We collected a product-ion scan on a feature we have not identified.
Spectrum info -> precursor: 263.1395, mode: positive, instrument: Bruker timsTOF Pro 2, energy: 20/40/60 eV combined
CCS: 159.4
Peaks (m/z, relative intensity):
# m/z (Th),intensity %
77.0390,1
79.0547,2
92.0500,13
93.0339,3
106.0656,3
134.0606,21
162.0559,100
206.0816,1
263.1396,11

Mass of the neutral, [M+H]+ basis: 263.1395 - 1.0073 = 262.1322 Da
13 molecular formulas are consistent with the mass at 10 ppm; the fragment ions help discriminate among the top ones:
C7H18N8OS -0.8 ppm, 84%
C14H18N2O3 +1.8 ppm, 100%
C8H19N6O2P +5.8 ppm, 85%
C7H15FN8O2 +7.7 ppm, 100%
Rather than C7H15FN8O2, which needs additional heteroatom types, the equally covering C14H18N2O3 is selected (+1.8 ppm, RDBE 7).
Taking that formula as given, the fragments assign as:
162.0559 C9H8NO2+, loss of C5H11NO
134.0606 C8H8NO+, loss of C6H11NO2
93.0339 C6H5O+, loss of C8H14N2O2
92.0500 C6H6N+, loss of C8H13NO3
Formula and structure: C14H18N2O3; CC(=O)Nc1cccc(C(=O)N2CCOC(C)C2)c1
